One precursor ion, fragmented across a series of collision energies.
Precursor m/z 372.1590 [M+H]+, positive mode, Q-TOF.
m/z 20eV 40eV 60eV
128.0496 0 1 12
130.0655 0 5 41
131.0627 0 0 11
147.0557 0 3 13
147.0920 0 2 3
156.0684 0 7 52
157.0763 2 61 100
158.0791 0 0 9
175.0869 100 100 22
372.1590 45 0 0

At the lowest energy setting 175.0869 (C10H11N2O+) is the base peak; at the highest, 157.0763 (C10H9N2+) is.
- Give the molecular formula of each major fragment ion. 175.0869 C10H11N2O+, 157.0763 C10H9N2+, 156.0684 C10H8N2+, 147.0557 C8H7N2O+, 130.0655 C9H8N+, 128.0496 C9H6N+
- Which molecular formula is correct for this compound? C19H22ClN5O
- In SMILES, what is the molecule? O=C(c1cccnc1N1CCCC1)N1CCN(c2ccncc2Cl)CC1
